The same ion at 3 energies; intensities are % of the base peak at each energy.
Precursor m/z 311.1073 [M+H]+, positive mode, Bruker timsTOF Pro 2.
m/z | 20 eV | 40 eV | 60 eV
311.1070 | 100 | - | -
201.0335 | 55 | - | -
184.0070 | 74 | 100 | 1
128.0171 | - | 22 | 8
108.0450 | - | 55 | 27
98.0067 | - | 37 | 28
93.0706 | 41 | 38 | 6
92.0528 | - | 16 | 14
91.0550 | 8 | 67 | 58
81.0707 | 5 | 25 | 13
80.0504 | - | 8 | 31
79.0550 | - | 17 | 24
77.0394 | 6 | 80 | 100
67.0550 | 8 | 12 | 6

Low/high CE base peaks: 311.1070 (C14H19N2O4S+) / 77.0394 (C6H5+).
- Top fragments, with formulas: 201.0335 C7H9N2O3S+; 184.0070 C7H6NO3S+; 128.0171 C5H6NOS+; 108.0450 C6H6NO+; 98.0067 C4H4NS+; 93.0706 C7H9+; 91.0550 C7H7+; 81.0707 C6H9+
- Which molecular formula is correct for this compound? C14H18N2O4S
- Structure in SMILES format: CS(=O)(=O)c1cccnc1C(=O)NC1CC2(CCOC2)C1
